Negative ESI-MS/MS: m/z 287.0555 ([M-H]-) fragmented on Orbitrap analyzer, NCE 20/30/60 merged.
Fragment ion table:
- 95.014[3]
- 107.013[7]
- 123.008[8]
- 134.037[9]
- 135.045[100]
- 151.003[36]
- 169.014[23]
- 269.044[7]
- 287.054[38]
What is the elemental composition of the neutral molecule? C15H12O6. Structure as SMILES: O=C(C=Cc1ccc(O)c(O)c1)c1ccc(O)c(O)c1O. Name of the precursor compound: Okanin. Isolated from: Cacia confusa, Acacia confusa, Bidens pilosa, Bidens frondosa and 10 more.
